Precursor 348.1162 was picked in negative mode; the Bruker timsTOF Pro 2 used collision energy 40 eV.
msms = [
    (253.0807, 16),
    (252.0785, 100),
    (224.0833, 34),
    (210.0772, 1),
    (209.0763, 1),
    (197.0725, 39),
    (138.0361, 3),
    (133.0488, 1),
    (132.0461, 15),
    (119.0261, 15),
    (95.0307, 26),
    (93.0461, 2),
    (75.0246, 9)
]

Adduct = [M-H]-
Neutral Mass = 349.1227
Precursor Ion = C20H15FN3O2-
Fragments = 252.0785 C14H10N3O2-; 224.0833 C13H10N3O-; 197.0725 C12H9N2O-; 95.0307 C6H4F-; 75.0246 C6H3-
Formula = C20H16FN3O2
Rdbe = 14
Groups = amide, benzene ring, pyridine, aryl fluoride
Smiles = O=C(Nc1ccncc1)c1cccc(CNC(=O)c2ccccc2F)c1
